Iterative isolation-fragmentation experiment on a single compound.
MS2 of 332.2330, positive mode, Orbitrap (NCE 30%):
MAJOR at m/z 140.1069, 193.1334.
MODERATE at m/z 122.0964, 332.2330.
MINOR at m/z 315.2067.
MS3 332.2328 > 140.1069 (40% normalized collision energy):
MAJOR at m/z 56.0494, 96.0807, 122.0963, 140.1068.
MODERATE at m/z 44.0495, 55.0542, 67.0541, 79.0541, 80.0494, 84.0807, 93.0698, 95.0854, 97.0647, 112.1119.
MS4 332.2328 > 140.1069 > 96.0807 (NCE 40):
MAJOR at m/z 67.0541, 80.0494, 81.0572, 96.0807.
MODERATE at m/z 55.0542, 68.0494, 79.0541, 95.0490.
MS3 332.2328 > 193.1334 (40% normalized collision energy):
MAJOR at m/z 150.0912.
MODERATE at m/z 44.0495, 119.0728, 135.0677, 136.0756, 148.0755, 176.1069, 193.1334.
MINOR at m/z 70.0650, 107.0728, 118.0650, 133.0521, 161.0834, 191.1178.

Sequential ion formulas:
C19H30N3O2+ -(C11H16N2O)-> C8H14NO+ -(C2H4O)-> C6H10N+
C19H30N3O2+ -(C8H13NO)-> C11H17N2O+
Ionization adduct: [M+H]+. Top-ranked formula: C19H29N3O2. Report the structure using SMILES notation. COc1cccc(N2CCN(C(=O)CCC3CCNCC3)CC2)c1.
